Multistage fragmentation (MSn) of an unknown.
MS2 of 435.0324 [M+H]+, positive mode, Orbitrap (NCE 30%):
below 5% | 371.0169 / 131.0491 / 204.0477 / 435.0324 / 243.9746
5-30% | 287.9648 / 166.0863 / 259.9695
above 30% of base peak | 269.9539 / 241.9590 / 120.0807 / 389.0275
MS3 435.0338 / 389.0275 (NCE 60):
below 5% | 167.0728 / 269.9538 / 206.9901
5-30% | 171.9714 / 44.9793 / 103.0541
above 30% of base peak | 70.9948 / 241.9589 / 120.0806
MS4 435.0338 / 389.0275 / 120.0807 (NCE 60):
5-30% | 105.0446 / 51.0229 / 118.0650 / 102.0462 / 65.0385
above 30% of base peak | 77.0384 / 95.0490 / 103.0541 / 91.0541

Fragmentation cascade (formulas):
C20H17Cl2N2O3S+, minus CH2O2 gives C19H15Cl2N2OS+, minus C11H5Cl2NOS gives C8H10N+
formula	C20H16Cl2N2O3S
smiles	O=C(Cc1csc(-c2c(Cl)cccc2Cl)n1)NC(Cc1ccccc1)C(=O)O
